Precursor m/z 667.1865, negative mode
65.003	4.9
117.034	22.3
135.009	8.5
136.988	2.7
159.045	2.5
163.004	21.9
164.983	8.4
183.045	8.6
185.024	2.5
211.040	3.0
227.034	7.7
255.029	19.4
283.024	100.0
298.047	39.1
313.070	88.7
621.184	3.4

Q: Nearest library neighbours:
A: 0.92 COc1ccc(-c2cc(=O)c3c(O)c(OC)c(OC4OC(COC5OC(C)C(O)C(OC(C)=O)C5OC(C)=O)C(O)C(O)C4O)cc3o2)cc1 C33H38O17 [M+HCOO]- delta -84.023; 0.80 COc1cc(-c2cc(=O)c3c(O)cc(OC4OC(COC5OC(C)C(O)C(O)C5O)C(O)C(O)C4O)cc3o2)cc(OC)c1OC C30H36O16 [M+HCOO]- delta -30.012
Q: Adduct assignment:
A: [M+HCOO]-
Q: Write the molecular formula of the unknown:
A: C29H34O15
Q: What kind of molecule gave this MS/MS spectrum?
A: Flavonoids / Flavonoid glycosides
Q: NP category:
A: Shikimates and Phenylpropanoids > Flavonoids
Q: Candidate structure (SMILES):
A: COc1ccc(-c2cc(=O)c3c(O)c(OC)c(OC4OC(COC5OC(C)C(O)C(O)C5O)C(O)C(O)C4O)cc3o2)cc1
Q: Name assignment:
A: Pectolinarin
Q: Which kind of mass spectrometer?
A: Orbitrap ID-X, MSn scans merged into one pseudo-MS2
Q: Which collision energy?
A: NCE 15/20/40/60 merged
